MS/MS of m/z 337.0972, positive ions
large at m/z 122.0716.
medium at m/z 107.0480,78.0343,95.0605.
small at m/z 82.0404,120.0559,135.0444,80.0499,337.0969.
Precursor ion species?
[M+H]+
Uncharged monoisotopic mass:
336.0892
Candidate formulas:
C13H24Cl2F2OS (+1.9 ppm), C14H16N4O4S (+2.1 ppm), C11H20ClF3N2O2S (+3.9 ppm), C13H21Cl2F3O2 (+8.5 ppm); 94 CHNOPSFCl formulas within 10 ppm
Which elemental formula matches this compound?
C14H16N4O4S
Write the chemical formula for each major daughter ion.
122.0716 C6H8N3+, 107.0480 C7H7O+
Functional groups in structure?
ester, methoxy, sulfonamide, benzene ring
Putative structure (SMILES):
COC(=O)c1cccc(S(=O)(=O)NC2(c3nnc[nH]3)CCC2)c1
Known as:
methyl 3-{[1-(4H-1,2,4-triazol-3-yl)cyclobutyl]sulfamoyl}benzoate
Instrument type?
Bruker timsTOF Pro 2
Collision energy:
20/40/60 eV combined
CCS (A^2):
178.5
